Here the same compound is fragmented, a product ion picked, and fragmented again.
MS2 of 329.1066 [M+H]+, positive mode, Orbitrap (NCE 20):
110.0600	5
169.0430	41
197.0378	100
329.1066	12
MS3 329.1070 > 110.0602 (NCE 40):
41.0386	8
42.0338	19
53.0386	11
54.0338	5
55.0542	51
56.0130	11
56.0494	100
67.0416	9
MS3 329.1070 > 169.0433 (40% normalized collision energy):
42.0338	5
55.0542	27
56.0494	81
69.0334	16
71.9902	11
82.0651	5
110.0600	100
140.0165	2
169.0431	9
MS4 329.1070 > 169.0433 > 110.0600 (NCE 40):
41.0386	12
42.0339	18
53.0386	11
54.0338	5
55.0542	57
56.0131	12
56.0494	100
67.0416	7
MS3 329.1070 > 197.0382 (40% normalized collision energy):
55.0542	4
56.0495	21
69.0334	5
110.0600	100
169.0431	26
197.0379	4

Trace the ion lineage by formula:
C16H17N4O2S+ -(C9H8N2O)-> C7H9N2OS+ -(CHNS)-> C6H8NO+
Formula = C16H16N4O2S
Smiles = Cc1ccc(-c2noc(CSc3nc(=O)c(C)c(C)[nH]3)n2)cc1
